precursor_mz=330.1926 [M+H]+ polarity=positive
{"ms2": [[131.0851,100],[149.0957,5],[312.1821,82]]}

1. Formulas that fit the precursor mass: C17H23N5O2 (+0.5 ppm), C17H31NOS2 (+1.9 ppm), C11H29Cl2N7 (-2.5 ppm), C12H23F4N5O (+4.4 ppm), C16H27NO6 (+4.5 ppm); 13 CHNOPSFCl formulas within 5 ppm
2. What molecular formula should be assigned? C17H23N5O2
3. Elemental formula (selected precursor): C17H24N5O2+
4. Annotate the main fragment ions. 312.1821 C17H22N5O+; 149.0957 C10H13O+; 131.0851 C10H11+
5. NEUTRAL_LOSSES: H2O (water) to 312.1821
6. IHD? 9
7. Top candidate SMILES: Cc1nc2n(n1)CCN(C(=O)NCc1ccc(C(C)(C)O)cc1)C2
8. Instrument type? Orbitrap ID-X
9. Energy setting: NCE 20
